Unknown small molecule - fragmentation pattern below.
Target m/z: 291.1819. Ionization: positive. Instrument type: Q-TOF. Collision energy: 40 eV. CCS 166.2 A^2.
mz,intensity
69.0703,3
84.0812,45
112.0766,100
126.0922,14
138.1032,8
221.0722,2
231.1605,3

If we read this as [M+H]+, the neutral should be 291.1819 - 1.0073 = 290.1746 Da.
Mass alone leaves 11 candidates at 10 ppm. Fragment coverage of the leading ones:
C15H22N4O2 +1.2 ppm, 99%
C12H23FN4O3 -2.7 ppm, 99%
C13H27N2O3P -4.5 ppm, 99%
C14H27ClN2O2 -5.1 ppm, 99%
Fragment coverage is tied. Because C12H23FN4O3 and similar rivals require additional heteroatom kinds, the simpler C15H22N4O2 is chosen (+1.2 ppm; RDBE 7).
Fragment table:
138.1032 C7H12N3+, loss of C8H11NO2
126.0922 C7H12NO+, loss of C8H11N3O
112.0766 C6H10NO+, loss of C9H13N3O
84.0812 C5H10N+, loss of C10H13N3O2; tetrahydropyridinium (piperidine type)
69.0703 C5H9+, loss of C10H14N4O2
Observed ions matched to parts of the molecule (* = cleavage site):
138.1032 *Nc1nccnc1C(C)C
126.0922 *C1CCCN(C(C)=O)C1
84.0812 *C1CCCN(*)C1
Our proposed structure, CC(C)c1nccnc1NC(=O)C1CCCN(C(C)=O)C1, matches the formula C15H22N4O2.
